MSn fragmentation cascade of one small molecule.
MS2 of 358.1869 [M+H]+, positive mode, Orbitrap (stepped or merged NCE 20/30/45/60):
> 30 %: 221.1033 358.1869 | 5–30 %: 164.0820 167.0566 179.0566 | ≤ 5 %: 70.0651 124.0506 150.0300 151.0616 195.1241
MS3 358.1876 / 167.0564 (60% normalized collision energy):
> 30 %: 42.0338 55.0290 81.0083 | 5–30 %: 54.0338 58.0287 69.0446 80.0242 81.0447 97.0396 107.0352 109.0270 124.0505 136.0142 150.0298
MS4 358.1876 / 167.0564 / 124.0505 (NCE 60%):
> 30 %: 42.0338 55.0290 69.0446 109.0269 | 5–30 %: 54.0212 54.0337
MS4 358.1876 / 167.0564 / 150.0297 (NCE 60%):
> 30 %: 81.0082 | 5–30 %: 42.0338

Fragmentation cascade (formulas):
C18H24N5O3+, minus C12H17NO gives C6H7N4O2+, minus CHNO gives C5H6N3O+
C18H24N5O3+, minus C12H17NO gives C6H7N4O2+, minus H3N gives C6H4N3O2+
formula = C18H23N5O3
smiles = COc1ccc(NC(=O)Nc2cnc(OC)nc2N2CCCC2)c(C)c1
